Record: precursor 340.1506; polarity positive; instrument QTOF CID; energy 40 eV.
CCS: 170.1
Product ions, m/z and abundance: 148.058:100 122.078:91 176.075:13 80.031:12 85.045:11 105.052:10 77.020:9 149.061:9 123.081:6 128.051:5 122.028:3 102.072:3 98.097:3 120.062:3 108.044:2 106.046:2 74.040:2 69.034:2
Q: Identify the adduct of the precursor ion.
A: [M+H]+
Q: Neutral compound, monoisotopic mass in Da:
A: 339.1428
Q: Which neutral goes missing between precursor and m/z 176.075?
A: C6H10F2N2O
Q: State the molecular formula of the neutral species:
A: C13H23F2N3O3S
Q: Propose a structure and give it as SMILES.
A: CS(=O)(=O)N1CCC(CNC(=O)N2CCCC2C(F)F)CC1
